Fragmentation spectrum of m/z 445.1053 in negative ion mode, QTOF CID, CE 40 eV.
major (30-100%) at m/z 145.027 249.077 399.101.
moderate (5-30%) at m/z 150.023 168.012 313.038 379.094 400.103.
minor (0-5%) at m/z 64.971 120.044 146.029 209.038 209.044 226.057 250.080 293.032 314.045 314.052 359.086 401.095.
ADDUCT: [M+HCOO]-
NEUTRAL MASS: 400.1068
FORMULA: C18H19F3N2O3S
FRAGMENTS: 399.101 C18H18F3N2O3S-; 379.094 C18H17F2N2O3S-; 168.012 C7H6NO2S-; 150.023 C4H8NO3S-; 145.027 C7H4F3-
NEUTRAL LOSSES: CH2O2 (formic acid from the adduct) to 399.101
SMILES: O=S(=O)(c1cccc(NCc2ccc(C(F)(F)F)cc2)c1)N1CCOCC1
